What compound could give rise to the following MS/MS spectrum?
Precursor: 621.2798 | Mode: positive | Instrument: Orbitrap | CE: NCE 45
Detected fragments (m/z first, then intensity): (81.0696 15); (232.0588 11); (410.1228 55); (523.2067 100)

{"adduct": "[M+H]+", "formula": "C33H35F3N6O3", "smiles": "CC(C)CCNC(=O)c1ccc2c(c1)nc(Nc1n[nH]c3ccc(-c4ccccc4OC(F)(F)F)cc13)n2C1CCC(O)CC1", "name": "IRAK inhibitor 4"}
